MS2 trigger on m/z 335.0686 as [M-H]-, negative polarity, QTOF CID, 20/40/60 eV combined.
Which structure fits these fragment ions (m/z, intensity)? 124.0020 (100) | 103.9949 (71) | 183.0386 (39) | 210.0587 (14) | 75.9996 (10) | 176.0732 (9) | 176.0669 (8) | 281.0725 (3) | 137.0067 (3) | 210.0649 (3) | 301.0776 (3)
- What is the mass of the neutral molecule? 336.0755
- Ion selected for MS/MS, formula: C13H14F3N2O3S-
- Assigned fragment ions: 210.0587 C10H12NO2S-; 183.0386 C5H6F3N2O2-; 137.0067 C7H5OS-; 124.0020 C3HF3NO-; 103.9949 C3F2NO-; 75.9996 C2F2N-
- Give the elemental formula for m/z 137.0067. C7H5OS-
- What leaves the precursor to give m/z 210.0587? C3H2F3NO
- What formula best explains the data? C13H15F3N2O3S
- RDB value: 6
- What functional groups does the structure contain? amide; methoxy; urea; thioether; benzene ring; trifluoromethyl
- SMILES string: COc1cccc(CSCC(=O)NC(=O)NCC(F)(F)F)c1
